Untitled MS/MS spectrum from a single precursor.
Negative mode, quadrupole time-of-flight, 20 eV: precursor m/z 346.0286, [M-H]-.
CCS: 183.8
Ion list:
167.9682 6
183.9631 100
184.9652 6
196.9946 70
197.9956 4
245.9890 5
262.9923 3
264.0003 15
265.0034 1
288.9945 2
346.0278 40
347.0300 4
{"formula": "C13H10ClN7OS", "smiles": "Cn1nnnc1Sc1ccc(Cl)cc1NC(=O)c1cnccn1"}
